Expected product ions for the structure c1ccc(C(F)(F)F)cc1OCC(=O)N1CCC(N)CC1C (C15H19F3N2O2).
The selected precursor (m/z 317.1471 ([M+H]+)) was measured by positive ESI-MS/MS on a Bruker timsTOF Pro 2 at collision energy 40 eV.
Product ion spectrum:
Peak m/z | 96.0815 | 98.0970 | 110.0968 | 127.0359 | 145.0263 | 147.0423 | 173.0324 | 175.0368
I | 7 | 25 | 8 | 30 | 47 | 23 | 16 | 100
ann | C6H10N+ | C6H12N+ | C7H12N+ | C7H5F2+ | C7H4F3+ | C7H6F3+ | - | C8H6F3O+
CCS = 166.8
